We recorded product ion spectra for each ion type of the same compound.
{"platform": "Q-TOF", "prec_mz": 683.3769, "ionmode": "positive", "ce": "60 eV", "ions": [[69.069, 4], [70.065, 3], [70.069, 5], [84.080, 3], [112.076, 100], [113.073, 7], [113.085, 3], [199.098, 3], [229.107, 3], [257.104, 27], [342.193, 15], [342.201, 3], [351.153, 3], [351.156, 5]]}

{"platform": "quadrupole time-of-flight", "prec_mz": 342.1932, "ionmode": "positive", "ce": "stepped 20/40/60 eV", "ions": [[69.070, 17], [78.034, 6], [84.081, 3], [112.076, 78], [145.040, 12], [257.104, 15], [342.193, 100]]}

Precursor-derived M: 341.1848 from 683.3769 as [2M+H]+; 341.1859 from 342.1932 as [M+H]+.
- What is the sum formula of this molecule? C18H23N5O2
- Write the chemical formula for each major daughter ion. from the [2M+H]+ precursor, 342.193 C18H24N5O2+; 257.104 C13H13N4O2+; 229.107 C12H13N4O+; 112.076 C6H10NO+; 69.069 C5H9+
- Structure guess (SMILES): O=C(N1CCCCC1)N1CCN(c2cc(=O)n3ccccc3n2)CC1
- Which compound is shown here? 2-[4-(piperidine-1-carbonyl)piperazin-1-yl]-4H-pyrido[1,2-a]pyrimidin-4-one
